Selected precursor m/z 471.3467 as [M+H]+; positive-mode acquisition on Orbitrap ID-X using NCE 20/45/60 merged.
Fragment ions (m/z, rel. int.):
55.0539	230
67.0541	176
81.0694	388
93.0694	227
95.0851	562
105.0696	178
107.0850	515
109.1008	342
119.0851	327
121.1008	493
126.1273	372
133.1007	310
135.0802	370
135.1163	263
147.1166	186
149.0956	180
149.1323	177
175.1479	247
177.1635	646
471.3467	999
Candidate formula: C30H46O4
Top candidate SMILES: C1(C)(C)C(O)CCC2(C)C1CCC1(C)C2C(=O)C=C2C3CC(C)(C(=O)O)CCC3(C)CCC21C
Most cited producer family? Fabaceae
